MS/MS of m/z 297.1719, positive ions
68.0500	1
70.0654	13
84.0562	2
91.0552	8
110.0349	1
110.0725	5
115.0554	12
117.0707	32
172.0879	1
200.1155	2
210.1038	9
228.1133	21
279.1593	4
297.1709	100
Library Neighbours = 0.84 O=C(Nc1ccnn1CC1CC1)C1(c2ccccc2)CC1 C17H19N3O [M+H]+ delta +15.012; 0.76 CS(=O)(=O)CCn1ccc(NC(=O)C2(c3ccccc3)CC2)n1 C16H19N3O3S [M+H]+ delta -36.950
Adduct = [M+H]+
Formula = C17H20N4O
Fragments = 228.1133 C13H14N3O+, 117.0707 C9H9+, 70.0654 C4H8N+
Name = 1-phenyl-N-[1-(pyrrolidin-3-yl)-1H-pyrazol-3-yl]cyclopropane-1-carboxamide
Smiles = c1ccccc1C1(C(=O)Nc2ccn(C3CCNC3)n2)CC1
Instrument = Bruker timsTOF Pro 2
Collision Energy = stepped 20/40/60 eV
Ccs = 174.4
